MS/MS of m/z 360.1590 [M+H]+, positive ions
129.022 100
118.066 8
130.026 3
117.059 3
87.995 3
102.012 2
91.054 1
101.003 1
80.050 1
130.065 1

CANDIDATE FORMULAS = C23H21NO3 (-1.2 ppm), C18H22ClN5O (+1.2 ppm), C10H26ClN7O3S (+3.0 ppm), C17H27Cl2N3O (-3.9 ppm), C18H27F2NS2 (-10.0 ppm); 67 CHNOPSFCl formulas within 10 ppm
FORMULA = C18H22ClN5O
PRECURSOR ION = C18H23ClN5O+
SMILES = Cn1ncc(Cl)c1CNCC1CC(=O)N(C2CC2)C1c1cccnc1
INSTRUMENT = Bruker timsTOF Pro 2
COLLISION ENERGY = 60 eV
CCS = 182.0
